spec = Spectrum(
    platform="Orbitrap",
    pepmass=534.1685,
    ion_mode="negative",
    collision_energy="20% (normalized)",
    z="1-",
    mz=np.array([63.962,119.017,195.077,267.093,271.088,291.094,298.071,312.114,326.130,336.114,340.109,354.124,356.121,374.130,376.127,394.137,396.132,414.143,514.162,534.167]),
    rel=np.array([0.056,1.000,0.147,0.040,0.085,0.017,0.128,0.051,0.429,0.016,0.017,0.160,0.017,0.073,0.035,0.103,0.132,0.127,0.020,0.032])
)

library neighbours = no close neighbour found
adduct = [M-H]-
formula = C23H29F4N3O5S
smiles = FC(F)(F)C(NC(CS(=O)(=O)CC1CC1)C(=O)NC(CC)C(=O)C(=O)NC1CC1)c1ccc(F)cc1
